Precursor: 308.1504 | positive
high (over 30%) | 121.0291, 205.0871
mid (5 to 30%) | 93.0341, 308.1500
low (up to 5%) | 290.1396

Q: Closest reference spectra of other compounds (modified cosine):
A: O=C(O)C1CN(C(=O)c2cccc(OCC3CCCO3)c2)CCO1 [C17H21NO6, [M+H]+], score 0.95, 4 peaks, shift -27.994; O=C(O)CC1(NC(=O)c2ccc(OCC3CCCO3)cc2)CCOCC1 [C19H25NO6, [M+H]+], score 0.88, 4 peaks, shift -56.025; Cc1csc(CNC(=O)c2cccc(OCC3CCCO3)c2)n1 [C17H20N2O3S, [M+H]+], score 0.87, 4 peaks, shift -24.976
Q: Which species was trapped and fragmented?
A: [M+H]+
Q: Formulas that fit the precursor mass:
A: C17H17N5O (-0.6 ppm), C17H25NS2 (+0.9 ppm), C9H21N7O3S (+1.5 ppm), C16H21NO5 (+3.7 ppm), C15H22N3O2P (-6.0 ppm); 24 CHNOPSFCl formulas within 10 ppm
Q: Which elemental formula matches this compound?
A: C16H21NO5
Q: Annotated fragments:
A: 205.0871 C12H13O3+; 121.0291 C7H5O2+; 93.0341 C6H5O+
Q: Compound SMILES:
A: CN(CCC(=O)O)C(=O)c1cccc(OCC2CCCO2)c1
Q: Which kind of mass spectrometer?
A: Bruker timsTOF Pro 2
Q: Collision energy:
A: stepped 20/40/60 eV
Q: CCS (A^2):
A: 172.9
